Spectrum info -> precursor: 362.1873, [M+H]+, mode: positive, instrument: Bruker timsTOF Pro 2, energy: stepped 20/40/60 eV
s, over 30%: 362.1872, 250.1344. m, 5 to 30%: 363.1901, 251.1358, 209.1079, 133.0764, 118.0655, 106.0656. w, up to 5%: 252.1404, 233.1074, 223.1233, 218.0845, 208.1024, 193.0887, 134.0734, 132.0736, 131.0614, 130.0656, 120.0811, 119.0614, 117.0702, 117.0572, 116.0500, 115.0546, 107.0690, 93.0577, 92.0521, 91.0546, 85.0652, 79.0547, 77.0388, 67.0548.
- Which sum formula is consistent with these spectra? C22H23N3O2
- Write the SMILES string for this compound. Cc1cccc(-c2cc(NC(=O)C3CCOCC3)n(-c3ccccc3)n2)c1
